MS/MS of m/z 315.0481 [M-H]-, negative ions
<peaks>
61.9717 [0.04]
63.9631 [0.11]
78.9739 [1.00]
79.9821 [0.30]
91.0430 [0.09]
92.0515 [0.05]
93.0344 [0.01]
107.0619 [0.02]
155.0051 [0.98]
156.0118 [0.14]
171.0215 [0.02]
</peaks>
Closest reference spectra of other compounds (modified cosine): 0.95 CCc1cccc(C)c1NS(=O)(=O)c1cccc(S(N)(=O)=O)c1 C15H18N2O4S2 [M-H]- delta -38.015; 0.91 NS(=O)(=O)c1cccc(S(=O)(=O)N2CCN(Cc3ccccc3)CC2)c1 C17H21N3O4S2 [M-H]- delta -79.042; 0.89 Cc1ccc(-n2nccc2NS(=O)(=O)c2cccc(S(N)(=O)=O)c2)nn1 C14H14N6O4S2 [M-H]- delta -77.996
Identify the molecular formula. C12H16N2O4S2
Structure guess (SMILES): CC1=CCN(S(=O)(=O)c2cccc(S(N)(=O)=O)c2)CC1
Which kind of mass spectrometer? Bruker timsTOF Pro 2
Energy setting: 60 eV
CCS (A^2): 166.5
